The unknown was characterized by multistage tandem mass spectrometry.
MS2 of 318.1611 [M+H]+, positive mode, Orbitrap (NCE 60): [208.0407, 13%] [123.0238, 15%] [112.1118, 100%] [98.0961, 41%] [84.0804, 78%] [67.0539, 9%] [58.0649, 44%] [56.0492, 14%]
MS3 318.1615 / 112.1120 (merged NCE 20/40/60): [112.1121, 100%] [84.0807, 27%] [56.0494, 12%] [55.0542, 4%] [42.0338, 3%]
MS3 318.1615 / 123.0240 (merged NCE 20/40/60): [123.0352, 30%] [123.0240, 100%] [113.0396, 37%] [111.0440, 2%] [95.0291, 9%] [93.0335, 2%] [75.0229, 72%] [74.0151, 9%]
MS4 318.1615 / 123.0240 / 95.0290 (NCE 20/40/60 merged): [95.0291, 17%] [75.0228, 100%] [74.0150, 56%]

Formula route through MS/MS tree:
C17H21FN3O2+, minus C10H7FN2O2 gives C7H14N+
1. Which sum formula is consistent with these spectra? C17H20FN3O2
2. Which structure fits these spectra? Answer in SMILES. CCN1CCCC1CNC(=O)c1cc(-c2ccccc2F)on1
